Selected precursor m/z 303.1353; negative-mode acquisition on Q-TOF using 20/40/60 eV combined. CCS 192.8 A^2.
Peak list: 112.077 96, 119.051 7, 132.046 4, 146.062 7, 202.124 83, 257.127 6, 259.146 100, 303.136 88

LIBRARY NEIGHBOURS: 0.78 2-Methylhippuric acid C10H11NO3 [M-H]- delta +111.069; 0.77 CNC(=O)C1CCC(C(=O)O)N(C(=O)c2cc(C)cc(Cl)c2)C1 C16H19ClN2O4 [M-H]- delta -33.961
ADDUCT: [M-H]-
NEUTRAL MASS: 304.1423
CANDIDATE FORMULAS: C8H22ClFN6O3 (-0.1 ppm), C16H20N2O4 (+0.9 ppm), C11H23F3N2O2S (-2.2 ppm); 29 CHNOPSFCl formulas within 10 ppm
FORMULA: C16H20N2O4
FRAGMENTS: 259.146 C15H19N2O2-; 202.124 C13H16NO-; 146.062 C9H8NO-; 119.051 C8H7O-; 112.077 C6H10NO-
NAME: 2-({4-[(cyclopentylformamido)methyl]phenyl}formamido)acetic acid
SMILES: O=C(O)CNC(=O)c1ccc(CNC(=O)C2CCCC2)cc1
